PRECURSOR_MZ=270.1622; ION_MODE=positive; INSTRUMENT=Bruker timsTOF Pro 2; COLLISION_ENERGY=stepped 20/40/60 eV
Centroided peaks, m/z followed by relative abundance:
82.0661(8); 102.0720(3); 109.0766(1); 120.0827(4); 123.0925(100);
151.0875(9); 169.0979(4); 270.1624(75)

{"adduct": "[M+H]+", "precursor_ion": "C13H21FN3O2+", "formula": "C13H20FN3O2", "groups": "amide, alcohol, pyrrolidine, pyrazole", "smiles": "Cc1nn(C)c(C)c1CC(=O)N1CC(F)CC1CO"}
